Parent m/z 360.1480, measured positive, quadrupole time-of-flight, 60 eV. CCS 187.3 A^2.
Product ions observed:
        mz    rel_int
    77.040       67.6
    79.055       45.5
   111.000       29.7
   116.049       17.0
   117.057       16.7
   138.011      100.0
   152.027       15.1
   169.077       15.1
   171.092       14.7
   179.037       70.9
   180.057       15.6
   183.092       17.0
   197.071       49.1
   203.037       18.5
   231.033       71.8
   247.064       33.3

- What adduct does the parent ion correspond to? [M+H]+
- Composition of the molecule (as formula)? C19H22ClN3O2
- Which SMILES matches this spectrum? CC(C)c1c(C(=O)NC2C=CC(CO)C2)cnn1-c1ccccc1Cl
